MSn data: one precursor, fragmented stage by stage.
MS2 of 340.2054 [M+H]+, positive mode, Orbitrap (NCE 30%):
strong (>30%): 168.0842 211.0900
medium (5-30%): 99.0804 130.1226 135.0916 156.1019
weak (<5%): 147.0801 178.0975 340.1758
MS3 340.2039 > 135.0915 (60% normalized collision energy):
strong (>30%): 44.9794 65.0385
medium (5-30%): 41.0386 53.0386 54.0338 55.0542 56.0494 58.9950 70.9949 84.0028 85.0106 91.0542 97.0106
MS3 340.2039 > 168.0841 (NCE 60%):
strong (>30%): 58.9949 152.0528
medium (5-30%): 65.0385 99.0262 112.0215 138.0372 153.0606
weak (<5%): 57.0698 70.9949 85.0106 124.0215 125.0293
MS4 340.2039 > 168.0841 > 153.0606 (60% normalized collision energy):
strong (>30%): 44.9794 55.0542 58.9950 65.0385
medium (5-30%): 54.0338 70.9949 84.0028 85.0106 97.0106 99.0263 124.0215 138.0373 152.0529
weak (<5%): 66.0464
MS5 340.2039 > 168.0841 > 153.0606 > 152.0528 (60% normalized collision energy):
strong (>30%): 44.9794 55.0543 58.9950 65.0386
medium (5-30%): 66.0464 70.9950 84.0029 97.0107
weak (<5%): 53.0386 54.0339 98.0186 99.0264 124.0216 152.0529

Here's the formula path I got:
C17H30N3O2S+ -(C9H19NO2S)-> C8H11N2+
C17H30N3O2S+ -(C8H16N2O2)-> C9H14NS+ -(CH3)-> C8H11NS+ -(H)-> C8H10NS+
Q: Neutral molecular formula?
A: C17H29N3O2S
Q: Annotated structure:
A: CC(NC(=O)N(C)CC1CCOCC1)c1nc(C(C)(C)C)cs1
